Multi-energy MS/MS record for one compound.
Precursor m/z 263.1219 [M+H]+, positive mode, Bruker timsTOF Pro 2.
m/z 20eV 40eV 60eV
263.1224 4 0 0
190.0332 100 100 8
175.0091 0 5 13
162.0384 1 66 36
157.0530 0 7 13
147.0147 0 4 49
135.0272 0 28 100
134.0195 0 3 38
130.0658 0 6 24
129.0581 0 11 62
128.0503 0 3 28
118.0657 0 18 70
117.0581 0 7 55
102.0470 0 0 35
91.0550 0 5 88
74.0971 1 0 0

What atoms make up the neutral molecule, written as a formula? C14H18N2OS. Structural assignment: Cc1ccc(-c2c[nH]cc2C(=O)N(C)C(C)C)s1. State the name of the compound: N-methyl-4-(5-methylthiophen-2-yl)-N-(propan-2-yl)-1H-pyrrole-3-carboxamide.
